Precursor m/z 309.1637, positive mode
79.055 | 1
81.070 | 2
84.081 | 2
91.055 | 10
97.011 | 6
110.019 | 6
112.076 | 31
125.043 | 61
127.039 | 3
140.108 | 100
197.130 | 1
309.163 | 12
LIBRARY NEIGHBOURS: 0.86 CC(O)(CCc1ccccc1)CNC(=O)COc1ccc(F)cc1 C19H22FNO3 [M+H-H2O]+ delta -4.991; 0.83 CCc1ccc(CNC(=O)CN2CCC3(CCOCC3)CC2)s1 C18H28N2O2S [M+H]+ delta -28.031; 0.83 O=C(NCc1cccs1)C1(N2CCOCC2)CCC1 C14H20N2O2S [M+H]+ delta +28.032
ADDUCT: [M+H]+
FORMULA: C16H24N2O2S
FRAGMENTS: 140.108 C8H14NO+, 125.043 C7H9S+, 112.076 C6H10NO+, 110.019 C6H6S+, 97.011 C5H5S+, 91.055 C7H7+
SMILES: CCc1ccc(CNC(=O)C2(N3CCOCC3)CCC2)s1
INSTRUMENT: Bruker timsTOF Pro 2
COLLISION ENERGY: stepped 20/40/60 eV
CCS: 176.0
